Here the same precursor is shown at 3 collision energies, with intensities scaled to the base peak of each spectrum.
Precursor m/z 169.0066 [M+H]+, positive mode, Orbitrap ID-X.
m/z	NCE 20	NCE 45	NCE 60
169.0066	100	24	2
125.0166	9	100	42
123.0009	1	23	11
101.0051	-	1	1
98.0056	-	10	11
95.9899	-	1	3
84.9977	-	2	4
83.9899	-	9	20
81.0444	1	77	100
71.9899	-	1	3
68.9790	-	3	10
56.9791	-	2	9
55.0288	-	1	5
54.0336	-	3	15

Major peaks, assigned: 125.0166 C5H5N2S+; 123.0009 C5H3N2S+. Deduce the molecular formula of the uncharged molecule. C6H4N2O2S. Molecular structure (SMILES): O=C(O)c1cn2ccnc2s1. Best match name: IMIDAZO[2,1-B]THIAZOLE-2-CARBOXYLIC ACID.
